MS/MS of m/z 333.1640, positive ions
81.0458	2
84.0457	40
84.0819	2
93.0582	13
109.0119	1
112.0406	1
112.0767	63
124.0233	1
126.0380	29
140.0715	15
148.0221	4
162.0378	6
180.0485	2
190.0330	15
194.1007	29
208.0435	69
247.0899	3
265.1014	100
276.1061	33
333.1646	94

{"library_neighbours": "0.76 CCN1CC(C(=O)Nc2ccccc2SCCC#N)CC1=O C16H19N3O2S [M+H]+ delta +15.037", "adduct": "[M+H]+", "neutral_mass": "332.1558", "formula": "C18H24N2O2S", "precursor_ion": "C18H25N2O2S+", "smiles": "CCN1CC(C(=O)Nc2ccccc2SC2CCCC2)CC1=O", "instrument": "Bruker timsTOF Pro 2", "collision_energy": "20/40/60 eV combined", "ccs": "187.2"}
